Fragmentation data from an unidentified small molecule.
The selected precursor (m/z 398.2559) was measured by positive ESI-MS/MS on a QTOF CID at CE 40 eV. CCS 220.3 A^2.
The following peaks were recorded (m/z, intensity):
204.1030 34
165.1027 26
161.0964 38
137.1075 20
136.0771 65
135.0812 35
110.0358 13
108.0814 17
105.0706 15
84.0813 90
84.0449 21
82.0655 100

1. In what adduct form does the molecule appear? [M+H]+
2. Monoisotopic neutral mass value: 397.2478
3. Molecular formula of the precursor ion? C22H32N5O2+
4. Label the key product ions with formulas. 204.1030 C12H14NO2+; 161.0964 C11H13O+; 135.0812 C9H11O+; 84.0813 C5H10N+; 82.0655 C5H8N+
5. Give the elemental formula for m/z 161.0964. C11H13O+
6. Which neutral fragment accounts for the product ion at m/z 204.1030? C10H18N4
7. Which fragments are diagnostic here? 84.0813 = tetrahydropyridinium (piperidine type)
8. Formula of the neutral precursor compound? C22H31N5O2
9. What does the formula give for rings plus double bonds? 10
10. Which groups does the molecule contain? amide; secondary amine; benzene ring; piperidine
11. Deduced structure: c1(OC2CCN(C(=O)c3nnn(C4CCNCC4)c3C)CC2)ccc(C)c(C)c1
12. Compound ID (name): 4-{4-[4-(3,4-dimethylphenoxy)piperidine-1-carbonyl]-5-methyl-1H-1,2,3-triazol-1-yl}piperidine
